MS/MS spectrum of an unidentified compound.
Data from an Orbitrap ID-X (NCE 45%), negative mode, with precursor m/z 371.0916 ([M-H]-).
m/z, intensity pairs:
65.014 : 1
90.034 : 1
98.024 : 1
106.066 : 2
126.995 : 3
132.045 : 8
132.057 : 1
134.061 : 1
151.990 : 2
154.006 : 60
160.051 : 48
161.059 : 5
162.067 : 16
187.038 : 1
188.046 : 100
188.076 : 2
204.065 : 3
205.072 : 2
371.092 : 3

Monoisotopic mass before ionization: 372.0989
Molecular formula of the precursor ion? C18H16ClN4O3-
Which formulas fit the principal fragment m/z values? 188.046 C9H6N3O2-, 162.067 C8H8N3O-, 160.051 C8H6N3O-, 154.006 C7H5ClNO-, 132.045 C8H6NO-
Formula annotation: C18H17ClN4O3
Best-matching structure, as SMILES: O=c1c(CC(=O)NC2CCOc3c(Cl)cccc32)c(C)nc2cc[nH]n12
